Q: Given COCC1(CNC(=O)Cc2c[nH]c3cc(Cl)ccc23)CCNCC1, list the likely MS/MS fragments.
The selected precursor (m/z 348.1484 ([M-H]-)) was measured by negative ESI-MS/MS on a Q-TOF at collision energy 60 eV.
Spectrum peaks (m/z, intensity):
M/Z	114.034	128.051	150.011	162.012	164.028	177.023	191.017	348.145
Int.	10	39	33	94	100	59	7	8
ion	C8H4N-	C9H6N-	C8H5ClN-	C9H5ClN-	C9H7ClN-	C9H6ClN2-	-	C18H23ClN3O2-
Collision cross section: 193.3
